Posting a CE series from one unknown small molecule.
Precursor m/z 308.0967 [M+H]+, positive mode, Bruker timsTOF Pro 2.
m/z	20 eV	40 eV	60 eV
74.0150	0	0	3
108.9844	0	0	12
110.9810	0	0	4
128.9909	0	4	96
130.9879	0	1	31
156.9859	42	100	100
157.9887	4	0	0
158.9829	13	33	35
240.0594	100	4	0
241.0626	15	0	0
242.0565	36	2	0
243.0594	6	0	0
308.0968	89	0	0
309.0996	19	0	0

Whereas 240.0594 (C12H12ClFNO+) is the most intense fragment under gentle conditions, 156.9859 (C7H3ClFO+) prevails under harsh ones.
{"formula": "C15H15ClFN3O", "smiles": "O=C(c1ccc(F)cc1Cl)N1CCCC(n2ccnc2)C1"}
